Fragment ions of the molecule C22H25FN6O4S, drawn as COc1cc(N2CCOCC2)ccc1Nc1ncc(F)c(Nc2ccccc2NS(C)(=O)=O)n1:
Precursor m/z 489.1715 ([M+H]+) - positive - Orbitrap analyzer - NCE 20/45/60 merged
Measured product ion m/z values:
135.0679/53
149.0835/2
150.0788/11
162.0915/6 (C10H12NO+)
163.0992/4
165.1023/8 (C9H13N2O+)
175.0742/6
177.0698/7
178.0862/16 (C10H12NO2+)
192.1021/31 (C11H14NO2+)
193.1100/100
198.0775/3 (C10H8N5+)
203.0731/17 (C10H8FN4+)
208.1211/50
233.1165/16
359.1620/16 (C20H19N6O+)
379.1687/39 (C20H20FN6O+)
390.1785/7
410.1866/21 (C21H23FN6O2+)
489.1713/38 (C22H26FN6O4S+)
